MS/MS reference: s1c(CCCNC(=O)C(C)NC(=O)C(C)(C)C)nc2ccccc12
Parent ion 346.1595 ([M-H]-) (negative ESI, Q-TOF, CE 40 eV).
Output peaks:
<mz_array>100.077 148.022 153.102 171.114 191.065</mz_array>
<intensity_array>5 12 7 40 100</intensity_array>
<label>"C5H10NO-" "C8H6NS-" "C8H13N2O-" "C8H15N2O2-" "C10H11N2S-"</label>
CCS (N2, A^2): 192.3
